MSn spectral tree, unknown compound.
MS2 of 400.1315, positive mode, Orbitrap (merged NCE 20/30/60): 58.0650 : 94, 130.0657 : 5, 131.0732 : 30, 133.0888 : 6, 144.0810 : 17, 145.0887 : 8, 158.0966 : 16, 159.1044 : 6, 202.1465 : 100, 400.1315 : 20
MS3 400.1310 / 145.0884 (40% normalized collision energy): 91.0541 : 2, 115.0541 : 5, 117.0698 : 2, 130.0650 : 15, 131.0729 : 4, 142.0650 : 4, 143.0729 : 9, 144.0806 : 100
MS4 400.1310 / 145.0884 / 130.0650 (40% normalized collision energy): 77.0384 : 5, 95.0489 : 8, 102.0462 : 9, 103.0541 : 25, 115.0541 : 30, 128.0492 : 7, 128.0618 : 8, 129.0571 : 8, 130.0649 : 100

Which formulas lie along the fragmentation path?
C18H21F3N3O2S+, minus C8H10F3N2O2S gives C10H11N+, minus CH3 gives C9H8N+
- Name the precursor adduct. [M+H]+
- Proposed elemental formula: C18H20F3N3O2S
- Suggested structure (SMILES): Cc1ccc2c(c1)C1CN(C)CCC1N2S(=O)(=O)c1c[nH]c(C(F)(F)F)c1
